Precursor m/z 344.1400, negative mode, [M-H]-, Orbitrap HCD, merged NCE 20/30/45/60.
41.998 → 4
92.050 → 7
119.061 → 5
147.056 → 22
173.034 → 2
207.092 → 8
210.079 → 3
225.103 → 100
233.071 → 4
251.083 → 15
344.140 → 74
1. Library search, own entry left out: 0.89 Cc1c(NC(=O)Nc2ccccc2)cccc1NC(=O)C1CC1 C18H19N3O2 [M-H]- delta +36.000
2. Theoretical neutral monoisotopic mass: 345.1477
3. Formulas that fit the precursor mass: C11H17F2N9O2 (-0.1 ppm), C21H19N3O2 (-1.3 ppm), C10H24FN5O5S (-2.7 ppm); 30 CHNOPSFCl formulas within 5 ppm
4. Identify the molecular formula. C21H19N3O2
5. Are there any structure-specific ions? 41.998 = cyanate
6. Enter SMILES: Cc1cc(NC(=O)Nc2ccccc2)ccc1NC(=O)c1ccccc1
